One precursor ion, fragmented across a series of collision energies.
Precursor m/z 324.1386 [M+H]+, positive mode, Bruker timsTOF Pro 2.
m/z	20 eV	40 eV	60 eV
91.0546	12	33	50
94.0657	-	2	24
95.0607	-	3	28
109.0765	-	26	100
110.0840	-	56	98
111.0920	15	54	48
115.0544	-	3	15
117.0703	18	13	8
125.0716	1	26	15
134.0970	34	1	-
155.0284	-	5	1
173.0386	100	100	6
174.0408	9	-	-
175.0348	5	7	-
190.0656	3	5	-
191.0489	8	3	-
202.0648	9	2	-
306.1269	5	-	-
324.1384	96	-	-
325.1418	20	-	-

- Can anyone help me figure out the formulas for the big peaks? 134.0970 C9H12N+; 117.0703 C9H9+; 115.0544 C9H7+; 111.0920 C6H11N2+; 110.0840 C6H10N2+; 109.0765 C6H9N2+; 95.0607 C5H7N2+; 94.0657 C6H8N+
- Suggest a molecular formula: C15H21N3O3S
- Inferred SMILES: Cc1nn(C)c(C)c1S(=O)(=O)NCC(O)Cc1ccccc1
- Can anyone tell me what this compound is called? N-(2-hydroxy-3-phenylpropyl)-1,3,5-trimethyl-1H-pyrazole-4-sulfonamide
